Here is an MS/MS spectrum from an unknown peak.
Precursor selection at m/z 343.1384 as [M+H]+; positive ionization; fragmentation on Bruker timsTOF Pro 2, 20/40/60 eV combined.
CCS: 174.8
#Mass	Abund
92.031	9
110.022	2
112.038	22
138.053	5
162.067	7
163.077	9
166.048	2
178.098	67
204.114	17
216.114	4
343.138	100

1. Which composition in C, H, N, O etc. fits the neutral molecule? C15H17F3N4O2
2. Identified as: 5,6-diethyl-3-oxo-2-[2-oxo-1-(2,2,2-trifluoroethyl)pyrrolidin-3-yl]-2,3-dihydropyridazine-4-carbonitrile
3. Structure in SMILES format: CCc1nn(C2CCN(CC(F)(F)F)C2=O)c(=O)c(C#N)c1CC
